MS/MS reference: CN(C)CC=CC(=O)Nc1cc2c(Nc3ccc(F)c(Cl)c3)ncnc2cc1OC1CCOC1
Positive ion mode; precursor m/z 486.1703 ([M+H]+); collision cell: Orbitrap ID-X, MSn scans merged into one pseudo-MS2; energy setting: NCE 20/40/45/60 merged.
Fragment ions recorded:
82.0649 30
94.0649 32
112.0754 73
269.0827 28
305.0596 100
343.0750 54
371.0699 47
486.1702 59
